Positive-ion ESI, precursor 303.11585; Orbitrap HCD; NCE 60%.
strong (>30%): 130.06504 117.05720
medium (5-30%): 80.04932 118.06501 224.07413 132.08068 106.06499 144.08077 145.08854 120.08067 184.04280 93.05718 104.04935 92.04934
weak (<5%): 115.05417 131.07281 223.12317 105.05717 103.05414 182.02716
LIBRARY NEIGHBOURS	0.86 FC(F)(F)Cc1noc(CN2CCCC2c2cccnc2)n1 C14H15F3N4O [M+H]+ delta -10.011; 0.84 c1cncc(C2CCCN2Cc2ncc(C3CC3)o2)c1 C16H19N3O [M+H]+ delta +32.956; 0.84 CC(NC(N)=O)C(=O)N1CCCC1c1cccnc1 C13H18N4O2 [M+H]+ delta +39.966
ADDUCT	[M+H]+
FORMULA	C16H18N2O2S
SMILES	CS(=O)(=O)c1ccccc1N1CCCC1c1cccnc1
